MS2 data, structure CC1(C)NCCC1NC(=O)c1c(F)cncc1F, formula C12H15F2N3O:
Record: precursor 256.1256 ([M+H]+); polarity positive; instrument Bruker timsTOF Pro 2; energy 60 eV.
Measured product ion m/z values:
Short (≤ 5 %) at m/z 137.051 [C7H6FN2+], 116.031 [C5H4F2N+], 96.081 [C6H10N+], 84.025, 81.071 [C6H9+], 77.038.
Medium (5–30 %) at m/z 163.067, 121.020, 98.097 [C6H12N+], 94.009 [C5HFN+], 87.004, 83.073 [C5H9N+], 82.065 [C5H8N+], 79.054 [C6H7+].
Tall (> 30 %) at m/z 142.010 [C6H2F2NO+], 114.015 [C5H2F2N+].
Collision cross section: 154.5
